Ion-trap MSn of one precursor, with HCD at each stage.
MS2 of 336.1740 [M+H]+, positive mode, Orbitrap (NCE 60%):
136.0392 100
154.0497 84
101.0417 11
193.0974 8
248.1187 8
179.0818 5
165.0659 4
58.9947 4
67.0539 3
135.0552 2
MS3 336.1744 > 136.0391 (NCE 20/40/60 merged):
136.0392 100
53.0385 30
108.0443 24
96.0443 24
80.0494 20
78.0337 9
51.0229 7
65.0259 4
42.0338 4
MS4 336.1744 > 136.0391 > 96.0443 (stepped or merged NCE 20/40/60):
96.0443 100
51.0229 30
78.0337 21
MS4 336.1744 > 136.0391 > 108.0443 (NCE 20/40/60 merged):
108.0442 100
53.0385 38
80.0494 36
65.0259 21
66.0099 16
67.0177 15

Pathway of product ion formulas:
C17H26N3O2S+ -(C10H20N2S)-> C7H6NO2+ -(C2O)-> C5H6NO+
C17H26N3O2S+ -(C10H20N2S)-> C7H6NO2+ -(CO)-> C6H6NO+
Formula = C17H25N3O2S
Smiles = Cn1cccc(C(=O)N2CCCN(C3CCSCC3)CC2)c1=O
